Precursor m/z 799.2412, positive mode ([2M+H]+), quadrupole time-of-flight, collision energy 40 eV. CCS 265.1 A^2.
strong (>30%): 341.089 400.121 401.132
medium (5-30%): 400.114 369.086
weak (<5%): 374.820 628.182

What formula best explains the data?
C19H18FN5O2S
